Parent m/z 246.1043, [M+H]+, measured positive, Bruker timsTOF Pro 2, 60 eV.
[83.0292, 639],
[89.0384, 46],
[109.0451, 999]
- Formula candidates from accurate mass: C5H14ClF2N7 (+1.2 ppm), C13H12FN3O (+2.4 ppm), C12H17ClFNO (-5.1 ppm), C6H9F2N9 (+8.7 ppm), C9H18ClF2NO2 (-9.7 ppm); 14 CHNOPSFCl formulas within 10 ppm
- what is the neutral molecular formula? C13H12FN3O
- Diagnostic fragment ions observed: 109.0451 = fluorobenzyl
- Structure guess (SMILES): CCc1nc(C#N)c(NCc2ccc(F)cc2)o1
